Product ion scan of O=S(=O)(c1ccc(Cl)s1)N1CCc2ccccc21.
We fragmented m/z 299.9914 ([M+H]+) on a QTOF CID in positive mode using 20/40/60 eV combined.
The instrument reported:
strong (>30%): 118.066 119.073
medium (5-30%): 91.055 134.060
weak (<5%): 116.049 117.057 182.026 299.993
